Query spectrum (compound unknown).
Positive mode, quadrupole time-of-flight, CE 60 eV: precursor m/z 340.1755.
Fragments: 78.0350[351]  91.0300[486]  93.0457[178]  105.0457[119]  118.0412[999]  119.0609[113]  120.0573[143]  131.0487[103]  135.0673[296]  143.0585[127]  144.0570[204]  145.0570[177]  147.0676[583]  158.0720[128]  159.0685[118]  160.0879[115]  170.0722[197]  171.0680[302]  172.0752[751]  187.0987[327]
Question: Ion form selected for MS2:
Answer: [M+H]+
Question: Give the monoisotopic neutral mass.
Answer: 339.1671
Question: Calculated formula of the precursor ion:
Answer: C16H21F3N5+
Question: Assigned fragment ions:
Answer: 187.0987 C10H11N4+, 172.0752 C9H8N4+, 171.0680 C9H7N4+, 147.0676 C7H7N4+, 135.0673 C6H7N4+, 118.0412 C6H4N3+, 91.0300 C5H3N2+, 78.0350 C5H4N+
Question: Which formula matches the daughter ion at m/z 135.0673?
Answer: C6H7N4+
Question: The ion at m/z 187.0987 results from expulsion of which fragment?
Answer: C6H10F3N
Question: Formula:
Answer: C16H20F3N5
Question: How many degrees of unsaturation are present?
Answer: 8
Question: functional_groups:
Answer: tertiary amine; aniline nitrogen; nitrile; piperidine; pyrimidine; trifluoromethyl
Question: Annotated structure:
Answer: N#Cc1cc(C)nc(NC2CC(N3CCC(C(F)(F)F)CC3)C2)n1
